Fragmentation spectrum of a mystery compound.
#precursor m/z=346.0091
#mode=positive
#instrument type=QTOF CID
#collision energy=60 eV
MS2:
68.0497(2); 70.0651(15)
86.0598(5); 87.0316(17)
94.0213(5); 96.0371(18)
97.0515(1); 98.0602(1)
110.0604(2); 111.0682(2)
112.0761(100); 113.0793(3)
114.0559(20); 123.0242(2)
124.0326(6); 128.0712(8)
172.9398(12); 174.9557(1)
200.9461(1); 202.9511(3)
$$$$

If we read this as [M+H]+, the neutral should be 346.0091 - 1.0073 = 345.0018 Da.
Allowing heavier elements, C13H13BrFNO4 fits at +1.8 ppm (RDBE 7).
Main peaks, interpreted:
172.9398 C6H3BrF+, loss of C7H11NO4
128.0712 C6H10NO2+, loss of C7H4BrFO2
114.0559 C5H8NO2+, loss of C8H6BrFO2
112.0761 C6H10NO+, loss of C7H4BrFO3
96.0371 C6H5F+, loss of C7H9BrNO4
87.0316 C3H5NO2+, loss of C10H9BrFO2
70.0651 C4H8N+, loss of C9H6BrFO4; pyrrolinium (proline/pyrrolidine immonium)
ID: O=C(O)C1CCN(C(=O)COc2ccc(Br)cc2F)C1  FORMULA: C13H13BrFNO4
